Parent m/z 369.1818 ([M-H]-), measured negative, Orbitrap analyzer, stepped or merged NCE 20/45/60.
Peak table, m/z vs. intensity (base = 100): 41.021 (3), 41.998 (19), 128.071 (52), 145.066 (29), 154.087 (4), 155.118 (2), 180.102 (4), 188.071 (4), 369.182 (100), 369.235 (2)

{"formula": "C21H26N2O4", "smiles": "Cc1cc2occ(C(=O)NC3CC(N(CC(=O)O)CC4CC4)C3)c2cc1C"}
